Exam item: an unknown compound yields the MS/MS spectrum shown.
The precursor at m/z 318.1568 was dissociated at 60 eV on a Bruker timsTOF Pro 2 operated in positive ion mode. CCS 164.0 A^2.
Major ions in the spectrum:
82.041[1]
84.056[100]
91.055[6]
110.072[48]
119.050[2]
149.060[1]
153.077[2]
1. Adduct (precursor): [M+H]+
2. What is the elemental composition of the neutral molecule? C15H19N5O3
3. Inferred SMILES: c12ccc(CCNC(=O)NC(C)c3nncn3C)cc1OCO2
